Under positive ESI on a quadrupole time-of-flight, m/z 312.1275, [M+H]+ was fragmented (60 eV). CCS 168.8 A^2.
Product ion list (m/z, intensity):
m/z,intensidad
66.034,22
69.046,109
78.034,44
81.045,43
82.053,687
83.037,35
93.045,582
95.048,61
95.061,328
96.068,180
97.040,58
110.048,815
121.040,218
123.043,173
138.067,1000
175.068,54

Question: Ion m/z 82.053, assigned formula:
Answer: C4H6N2+
Question: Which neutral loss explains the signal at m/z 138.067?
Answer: C7H8F2N2O
Question: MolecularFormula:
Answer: C13H15F2N5O2
Question: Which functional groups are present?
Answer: urea; pyridine; pyrazole
Question: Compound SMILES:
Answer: O=C(Nc1cccc(OCC(F)F)n1)Nc1c(C)n[nH]c1C
